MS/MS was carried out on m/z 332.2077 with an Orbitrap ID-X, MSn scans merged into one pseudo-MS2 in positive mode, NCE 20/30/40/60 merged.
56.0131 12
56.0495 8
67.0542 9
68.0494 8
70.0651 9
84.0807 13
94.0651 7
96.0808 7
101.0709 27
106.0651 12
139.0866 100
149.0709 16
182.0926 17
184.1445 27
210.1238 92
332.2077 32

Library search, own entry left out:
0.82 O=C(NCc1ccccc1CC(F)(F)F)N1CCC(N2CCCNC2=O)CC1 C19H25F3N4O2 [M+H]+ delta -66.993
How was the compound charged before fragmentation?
[M+H]+
Identify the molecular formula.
C17H25N5O2
Identify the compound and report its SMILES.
Cc1ncccc1CNC(=O)N1CCC(N2CCCNC2=O)CC1
